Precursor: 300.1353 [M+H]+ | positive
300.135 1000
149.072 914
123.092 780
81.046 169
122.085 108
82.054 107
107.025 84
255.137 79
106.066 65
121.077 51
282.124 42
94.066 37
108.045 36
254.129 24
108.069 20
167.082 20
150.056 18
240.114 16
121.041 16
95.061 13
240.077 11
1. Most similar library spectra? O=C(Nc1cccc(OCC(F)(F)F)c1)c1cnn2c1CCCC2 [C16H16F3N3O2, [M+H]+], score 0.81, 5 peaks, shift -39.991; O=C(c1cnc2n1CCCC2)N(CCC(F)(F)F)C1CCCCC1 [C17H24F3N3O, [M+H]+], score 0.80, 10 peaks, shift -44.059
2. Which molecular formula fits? C16H17N3O3
3. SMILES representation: O=C(O)Cc1ccc(NC(=O)c2cnc3n2CCCC3)cc1
4. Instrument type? Bruker timsTOF Pro 2
5. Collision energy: 40 eV
6. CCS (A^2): 169.5
